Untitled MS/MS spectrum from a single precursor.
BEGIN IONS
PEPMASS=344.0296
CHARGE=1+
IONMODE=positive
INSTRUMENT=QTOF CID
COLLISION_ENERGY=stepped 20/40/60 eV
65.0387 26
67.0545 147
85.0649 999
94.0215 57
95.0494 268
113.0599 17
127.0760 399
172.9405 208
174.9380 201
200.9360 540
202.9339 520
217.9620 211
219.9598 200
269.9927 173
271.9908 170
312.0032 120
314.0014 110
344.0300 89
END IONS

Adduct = [M+H]+
Neutral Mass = 343.0219
Formula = C14H15BrFNO3
Groups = ester, amide, methoxy, benzene ring, aryl fluoride, aryl bromide
Smiles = COC(=O)CC(NC(=O)c1cc(F)ccc1Br)C1CC1
